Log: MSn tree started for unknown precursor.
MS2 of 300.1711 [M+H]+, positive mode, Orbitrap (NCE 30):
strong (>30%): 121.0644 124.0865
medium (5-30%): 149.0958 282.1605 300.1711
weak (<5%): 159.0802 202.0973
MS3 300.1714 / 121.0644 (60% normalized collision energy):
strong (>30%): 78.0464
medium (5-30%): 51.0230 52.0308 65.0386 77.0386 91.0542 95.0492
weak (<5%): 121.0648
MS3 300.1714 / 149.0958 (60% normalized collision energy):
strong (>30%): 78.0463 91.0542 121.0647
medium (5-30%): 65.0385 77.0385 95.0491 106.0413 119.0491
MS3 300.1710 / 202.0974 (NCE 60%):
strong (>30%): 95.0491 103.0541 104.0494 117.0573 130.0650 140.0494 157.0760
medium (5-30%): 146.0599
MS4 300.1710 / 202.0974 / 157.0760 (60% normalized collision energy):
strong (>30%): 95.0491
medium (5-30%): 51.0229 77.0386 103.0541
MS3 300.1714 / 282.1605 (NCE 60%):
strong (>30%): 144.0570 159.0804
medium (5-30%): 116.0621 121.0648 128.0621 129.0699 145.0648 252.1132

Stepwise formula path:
C17H22N3O2+, minus C9H13N3O gives C8H9O+
C17H22N3O2+, minus C7H9N3O gives C10H13O+
C17H22N3O2+, minus H2O gives C17H20N3O+
Question: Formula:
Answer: C17H21N3O2
Question: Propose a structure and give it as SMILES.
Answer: COc1ccc(CC(C)C(=O)Nc2cc(C3CC3)[nH]n2)cc1
